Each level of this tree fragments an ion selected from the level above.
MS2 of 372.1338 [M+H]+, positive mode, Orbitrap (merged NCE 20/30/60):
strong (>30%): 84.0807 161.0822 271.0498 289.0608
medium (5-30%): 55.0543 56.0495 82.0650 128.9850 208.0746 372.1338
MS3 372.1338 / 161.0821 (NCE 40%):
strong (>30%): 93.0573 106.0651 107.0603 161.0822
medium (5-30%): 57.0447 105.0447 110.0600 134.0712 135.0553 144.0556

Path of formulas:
C17H19ClN7O+, minus C9H10ClN3O gives C8H9N4+
Elemental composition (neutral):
C17H18ClN7O
Structure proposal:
O=C(Nc1cn[nH]c1-c1ccccn1)c1nn(C2CCNCC2)cc1Cl
